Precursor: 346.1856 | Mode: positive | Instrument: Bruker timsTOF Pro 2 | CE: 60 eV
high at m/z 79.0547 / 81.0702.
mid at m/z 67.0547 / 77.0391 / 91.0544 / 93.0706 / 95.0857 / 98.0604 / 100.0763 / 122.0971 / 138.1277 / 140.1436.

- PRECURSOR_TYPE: [M+H]+
- Neutral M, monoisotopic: 345.1776
- PRECURSOR_FORMULA: C15H23F3N5O+
- What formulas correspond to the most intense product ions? 140.1436 C9H18N+, 138.1277 C9H16N+, 100.0763 C5H10NO+, 95.0857 C7H11+, 81.0702 C6H9+, 79.0547 C6H7+, 77.0391 C6H5+, 67.0547 C5H7+
- The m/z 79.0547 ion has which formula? C6H7+
- Lost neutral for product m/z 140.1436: C6H5F3N4O
- Empirical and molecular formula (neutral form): C15H22F3N5O
- In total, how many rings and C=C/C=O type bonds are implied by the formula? 6
- Present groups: urea, pyrrolidine, trifluoromethyl
- What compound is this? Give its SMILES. CC(NC(=O)N1CCC(C2CCCC2)C1)c1nnc(C(F)(F)F)[nH]1
